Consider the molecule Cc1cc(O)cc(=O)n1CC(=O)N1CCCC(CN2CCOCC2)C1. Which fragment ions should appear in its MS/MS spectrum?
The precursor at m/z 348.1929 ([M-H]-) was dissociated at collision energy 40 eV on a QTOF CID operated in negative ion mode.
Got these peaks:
92.051: 2 [C6H6N-], 96.047: 4 [C5H6NO-], 120.046: 8 [C7H6NO-], 122.024: 3 [C6H4NO2-], 136.040: 64 [C7H6NO2-], 164.035: 100 [C8H6NO3-]
